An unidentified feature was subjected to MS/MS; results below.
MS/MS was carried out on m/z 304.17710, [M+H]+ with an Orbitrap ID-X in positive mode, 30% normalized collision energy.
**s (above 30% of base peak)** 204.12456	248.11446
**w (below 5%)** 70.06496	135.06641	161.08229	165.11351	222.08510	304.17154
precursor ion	C15H22N5O2+
neutral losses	C4H8 (butene) to 248.11446; C5H8O2 (a Boc group, as isobutene + CO2) to 204.12456
formula	C15H21N5O2
smiles	CC(C)(C)OC(=O)N1CCN(c2ncnc3cc[nH]c23)CC1
